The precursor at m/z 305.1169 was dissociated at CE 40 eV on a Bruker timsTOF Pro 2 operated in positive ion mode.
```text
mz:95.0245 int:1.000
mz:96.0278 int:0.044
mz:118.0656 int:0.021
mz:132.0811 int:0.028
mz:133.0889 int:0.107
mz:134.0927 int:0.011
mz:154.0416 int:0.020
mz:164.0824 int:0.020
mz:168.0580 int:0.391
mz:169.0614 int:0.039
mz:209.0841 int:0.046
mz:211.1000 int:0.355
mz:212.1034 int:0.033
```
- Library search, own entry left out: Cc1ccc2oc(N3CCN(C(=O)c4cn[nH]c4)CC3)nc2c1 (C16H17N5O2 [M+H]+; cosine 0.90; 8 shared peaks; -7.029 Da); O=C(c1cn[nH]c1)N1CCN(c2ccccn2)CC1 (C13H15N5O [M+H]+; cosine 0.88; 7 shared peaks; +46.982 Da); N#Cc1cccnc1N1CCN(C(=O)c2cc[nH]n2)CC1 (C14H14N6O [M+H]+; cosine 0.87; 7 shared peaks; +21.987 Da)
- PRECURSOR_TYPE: [M+H]+
- Calculate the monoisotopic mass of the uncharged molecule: 304.1091
- What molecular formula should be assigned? C15H17ClN4O
- Annotated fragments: 211.1000 C11H16ClN2+, 168.0580 C9H11ClN+, 95.0245 C4H3N2O+
- Structure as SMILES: Cc1ccc(Cl)cc1N1CCN(C(=O)c2cn[nH]c2)CC1
